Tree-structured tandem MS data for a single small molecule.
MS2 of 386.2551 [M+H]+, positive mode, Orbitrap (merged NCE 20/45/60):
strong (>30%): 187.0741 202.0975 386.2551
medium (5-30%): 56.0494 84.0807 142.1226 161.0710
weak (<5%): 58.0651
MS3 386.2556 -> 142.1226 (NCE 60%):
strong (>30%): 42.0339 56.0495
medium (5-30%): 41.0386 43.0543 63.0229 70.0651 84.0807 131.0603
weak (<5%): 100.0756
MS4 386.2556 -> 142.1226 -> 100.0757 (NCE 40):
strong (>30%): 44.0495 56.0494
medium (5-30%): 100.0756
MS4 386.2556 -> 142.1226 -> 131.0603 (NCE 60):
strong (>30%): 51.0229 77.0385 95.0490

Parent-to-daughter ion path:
C21H32N5O2+ -(C13H16N4O)-> C8H16NO+ -(C3H6)-> C5H10NO+
1. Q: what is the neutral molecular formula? C21H31N5O2
2. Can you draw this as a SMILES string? COc1cccc2ncnc(N3CCN(CC4CN(C(C)C)CCO4)CC3)c12
